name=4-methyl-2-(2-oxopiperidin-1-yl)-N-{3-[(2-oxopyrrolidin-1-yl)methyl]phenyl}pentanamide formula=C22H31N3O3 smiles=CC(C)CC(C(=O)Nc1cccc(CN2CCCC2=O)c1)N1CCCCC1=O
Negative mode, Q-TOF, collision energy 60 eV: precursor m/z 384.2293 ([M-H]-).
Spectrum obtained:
Tall	84.045 [C4H6NO-] 98.061 [C5H8NO-] 189.104 [C11H13N2O-]
Medium	96.045 [C5H6NO-] 187.087 [C11H11N2O-]
Short	146.046 [C8H6N2O-] 171.092 [C11H11N2-] 285.160 [C17H21N2O2-]
